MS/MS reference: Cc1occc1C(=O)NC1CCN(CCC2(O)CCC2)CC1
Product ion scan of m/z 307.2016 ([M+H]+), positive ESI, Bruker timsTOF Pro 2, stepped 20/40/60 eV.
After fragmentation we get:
mass/charge | Abund
----- | -----
307.202 | 100
289.191 | 4
221.129 | 14
192.103 | 3
182.154 | 7
178.087 | 14
114.092 | 5
112.113 | 5
109.029 | 75
96.081 | 3
84.081 | 3
